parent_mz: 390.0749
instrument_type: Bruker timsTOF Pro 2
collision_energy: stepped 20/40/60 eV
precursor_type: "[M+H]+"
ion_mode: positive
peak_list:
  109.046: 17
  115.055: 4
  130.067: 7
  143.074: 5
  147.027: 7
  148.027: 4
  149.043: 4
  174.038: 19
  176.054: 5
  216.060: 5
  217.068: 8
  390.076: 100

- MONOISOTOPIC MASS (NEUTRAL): 389.0668
- Write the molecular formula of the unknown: C18H16FN3O2S2
- Are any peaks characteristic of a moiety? 109.046 = fluorobenzyl
- SMILES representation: Cc1cc(S(=O)(=O)Nc2nnc(C3(c4ccccc4)CC3)s2)ccc1F
